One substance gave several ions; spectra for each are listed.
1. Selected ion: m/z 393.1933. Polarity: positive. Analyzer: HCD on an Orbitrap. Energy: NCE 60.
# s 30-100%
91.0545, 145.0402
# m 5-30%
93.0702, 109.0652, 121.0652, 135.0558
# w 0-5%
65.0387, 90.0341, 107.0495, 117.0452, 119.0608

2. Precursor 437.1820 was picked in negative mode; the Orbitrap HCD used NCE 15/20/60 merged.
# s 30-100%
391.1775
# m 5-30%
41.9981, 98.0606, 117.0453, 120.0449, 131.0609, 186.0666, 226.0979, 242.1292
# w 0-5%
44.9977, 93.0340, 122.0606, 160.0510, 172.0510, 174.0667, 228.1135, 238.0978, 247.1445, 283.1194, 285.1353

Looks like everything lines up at 392.1860 from 393.1933 as [M+H]+; 392.1838 from 437.1820 as [M+HCOO]- neutral.
Question: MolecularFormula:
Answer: C22H24N4O3
Question: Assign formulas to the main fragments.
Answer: from the [M+H]+ precursor, 145.0402 C8H5N2O+; 135.0558 C7H7N2O+; 121.0652 C8H9O+; 109.0652 C7H9O+; 91.0545 C7H7+
Question: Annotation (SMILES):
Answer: N(Cc1ccccc1OC)C(=O)C1CCCN(C(=O)c2ccc3[nH]ncc3c2)C1
